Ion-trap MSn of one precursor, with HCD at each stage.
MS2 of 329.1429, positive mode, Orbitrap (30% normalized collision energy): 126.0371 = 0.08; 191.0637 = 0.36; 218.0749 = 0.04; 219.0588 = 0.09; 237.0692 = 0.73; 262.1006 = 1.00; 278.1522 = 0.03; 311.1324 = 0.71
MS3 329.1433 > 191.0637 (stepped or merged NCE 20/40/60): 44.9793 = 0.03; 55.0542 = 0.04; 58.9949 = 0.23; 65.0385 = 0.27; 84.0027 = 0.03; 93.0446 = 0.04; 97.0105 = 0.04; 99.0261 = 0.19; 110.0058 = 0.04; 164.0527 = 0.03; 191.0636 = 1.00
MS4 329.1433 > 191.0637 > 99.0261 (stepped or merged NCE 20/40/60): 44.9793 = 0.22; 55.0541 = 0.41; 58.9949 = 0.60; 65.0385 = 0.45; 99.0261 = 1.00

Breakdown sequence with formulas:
C17H21N4OS+ -(C7H10N2O)-> C10H11N2S+
Question: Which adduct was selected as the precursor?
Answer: [M+H]+
Question: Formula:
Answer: C17H20N4OS
Question: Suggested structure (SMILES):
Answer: CC(C)c1sc(-n2cccc2)nc1C(=O)NCCn1cccc1
